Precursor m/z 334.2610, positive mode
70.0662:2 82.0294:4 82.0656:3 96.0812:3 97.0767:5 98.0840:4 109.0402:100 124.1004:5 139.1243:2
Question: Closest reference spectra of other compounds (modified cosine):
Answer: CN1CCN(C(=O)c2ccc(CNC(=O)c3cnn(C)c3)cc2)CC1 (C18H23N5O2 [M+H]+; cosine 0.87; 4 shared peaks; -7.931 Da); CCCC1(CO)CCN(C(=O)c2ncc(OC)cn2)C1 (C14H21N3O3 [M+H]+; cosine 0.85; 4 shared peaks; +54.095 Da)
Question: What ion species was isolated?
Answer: [M+H]+
Question: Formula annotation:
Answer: C18H31N5O
Question: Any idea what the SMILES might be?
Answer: CCC(CC)n1ncc(C(=O)N2CC(N3CCN(C)CC3)C2)c1C
Question: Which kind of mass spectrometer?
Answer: Bruker timsTOF Pro 2
Question: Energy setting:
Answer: 60 eV
Question: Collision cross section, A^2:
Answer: 188.2
